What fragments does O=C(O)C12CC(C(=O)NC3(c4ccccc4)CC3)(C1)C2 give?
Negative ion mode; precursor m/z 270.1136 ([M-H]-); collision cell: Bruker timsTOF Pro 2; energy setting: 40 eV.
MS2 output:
77.040:221 102.034:461 107.050:178 110.061:999 123.082:138 158.060:139 168.083:289 184.077:213
CCS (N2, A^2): 180.0
